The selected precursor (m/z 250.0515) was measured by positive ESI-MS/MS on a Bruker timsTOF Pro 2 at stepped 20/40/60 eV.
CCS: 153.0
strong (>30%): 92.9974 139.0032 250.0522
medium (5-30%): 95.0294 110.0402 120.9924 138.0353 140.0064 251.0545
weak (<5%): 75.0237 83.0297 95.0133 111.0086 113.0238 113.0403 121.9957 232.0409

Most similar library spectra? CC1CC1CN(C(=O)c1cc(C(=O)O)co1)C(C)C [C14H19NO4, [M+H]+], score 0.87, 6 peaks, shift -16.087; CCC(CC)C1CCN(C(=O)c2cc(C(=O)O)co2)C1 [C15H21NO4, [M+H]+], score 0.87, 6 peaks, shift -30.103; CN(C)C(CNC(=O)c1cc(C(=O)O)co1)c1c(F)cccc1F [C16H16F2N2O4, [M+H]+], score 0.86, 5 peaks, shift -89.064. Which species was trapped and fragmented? [M+H]+. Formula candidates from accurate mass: C5H14ClFN3O3P (-1.2 ppm), C12H8FNO4 (+2.0 ppm), C6H12N5O2PS (-2.8 ppm), C13H4FN5 (-3.4 ppm), C10H5F2N5O (-8.0 ppm); 23 CHNOPSFCl formulas within 10 ppm. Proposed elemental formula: C12H8FNO4. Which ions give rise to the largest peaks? 139.0032 C6H3O4+; 120.9924 C6HO3+; 92.9974 C5HO2+. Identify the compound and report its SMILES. O=C(O)c1coc(C(=O)Nc2cccc(F)c2)c1.
